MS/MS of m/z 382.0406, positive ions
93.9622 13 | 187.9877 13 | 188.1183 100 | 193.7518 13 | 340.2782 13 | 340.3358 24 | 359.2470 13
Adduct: [M+H]+
Formula: C15H16BrN3O4
Fragments: 188.1183 C11H14N3+
Smiles: CC1(C(=O)O)CCN(C(=O)c2ccc(Cn3cc(Br)cn3)o2)C1
Instrument: Bruker timsTOF Pro 2
Collision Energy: 20 eV
Ccs: 201.3
